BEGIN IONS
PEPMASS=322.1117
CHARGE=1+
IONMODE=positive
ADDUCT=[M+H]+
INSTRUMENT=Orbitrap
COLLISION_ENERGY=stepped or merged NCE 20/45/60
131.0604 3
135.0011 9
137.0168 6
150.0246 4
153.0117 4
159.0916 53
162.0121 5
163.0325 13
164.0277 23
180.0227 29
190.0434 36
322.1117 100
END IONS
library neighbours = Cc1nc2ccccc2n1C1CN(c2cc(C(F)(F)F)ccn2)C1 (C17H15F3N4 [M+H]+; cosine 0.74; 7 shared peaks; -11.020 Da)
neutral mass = 321.1048
formula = C17H15N5S
precursor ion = C17H16N5S+
fragments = 190.0434 C9H8N3S+, 164.0277 C7H6N3S+, 159.0916 C10H11N2+
groups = benzene ring; pyridine; imidazole; thiazole
smiles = Cc1nc2ccccc2n1C1CN(c2nc3cnccc3s2)C1
